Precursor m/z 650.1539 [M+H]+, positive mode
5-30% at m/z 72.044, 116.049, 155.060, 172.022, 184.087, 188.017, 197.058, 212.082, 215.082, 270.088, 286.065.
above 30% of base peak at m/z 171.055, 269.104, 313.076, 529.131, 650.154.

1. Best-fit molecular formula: C31H25F2N5O7S
2. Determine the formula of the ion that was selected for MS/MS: C31H26F2N5O7S+
3. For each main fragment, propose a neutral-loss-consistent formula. 286.065 C14H12N3O2S+
4. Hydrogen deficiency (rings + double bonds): 21
5. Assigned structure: COc1ncc(-c2ccc3c(Nc4cc(Oc5cc(F)cc(F)c5)cc(C(=O)O)c4)c(S(=O)(=O)NC4CC4)cnc3c2)c(OC)n1
6. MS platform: Orbitrap ID-X, MSn scans merged into one pseudo-MS2
7. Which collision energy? merged NCE 20/40/45/60
